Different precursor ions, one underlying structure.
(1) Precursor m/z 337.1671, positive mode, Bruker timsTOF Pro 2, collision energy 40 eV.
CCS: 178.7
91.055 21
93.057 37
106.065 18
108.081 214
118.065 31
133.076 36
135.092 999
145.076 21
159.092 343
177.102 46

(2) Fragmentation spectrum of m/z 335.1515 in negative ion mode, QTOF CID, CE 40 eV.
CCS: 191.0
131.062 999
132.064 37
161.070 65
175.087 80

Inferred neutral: 336.1598 from 337.1671 as [M+H]+; 336.1588 from 335.1515 as [M-H]-
FORMULA: C19H20N4O2
FRAGMENTS: from the [M-H]- precursor, 175.087 C10H11N2O-; 161.070 C9H9N2O-; 131.062 C8H7N2-
SMILES: CC(=O)Nc1ccc(C)cc1NCc1nc(-c2cccc(C)c2)no1
